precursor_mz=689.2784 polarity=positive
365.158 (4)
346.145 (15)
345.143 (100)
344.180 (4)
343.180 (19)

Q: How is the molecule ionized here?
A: [2M+H]+
Q: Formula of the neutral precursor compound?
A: C16H19F3N2O3
Q: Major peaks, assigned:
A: 345.143 C16H20F3N2O3+
Q: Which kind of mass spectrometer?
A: Bruker timsTOF Pro 2
Q: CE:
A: 20 eV
Q: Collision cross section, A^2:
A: 252.6
